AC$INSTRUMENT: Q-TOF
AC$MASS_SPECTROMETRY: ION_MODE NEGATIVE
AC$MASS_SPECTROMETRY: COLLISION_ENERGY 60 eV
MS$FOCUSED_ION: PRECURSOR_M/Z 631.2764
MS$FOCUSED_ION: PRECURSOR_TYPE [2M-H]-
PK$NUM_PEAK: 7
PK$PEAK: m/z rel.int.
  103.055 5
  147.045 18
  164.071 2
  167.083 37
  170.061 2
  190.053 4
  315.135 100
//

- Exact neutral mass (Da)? 316.1423
- State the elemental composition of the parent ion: C34H39N4O8-
- Fragment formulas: 315.135 C17H19N2O4-; 190.053 C10H8NO3-; 167.083 C8H11N2O2-; 147.045 C9H7O2-; 103.055 C8H7-
- What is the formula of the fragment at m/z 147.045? C9H7O2-
- Assigned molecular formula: C17H20N2O4
- Compute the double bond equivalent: 9
- What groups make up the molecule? carboxylic acid, amide, benzene ring
- Compound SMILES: CCC(C)c1cc(C(=O)NC(CC(=O)O)c2ccccc2)on1
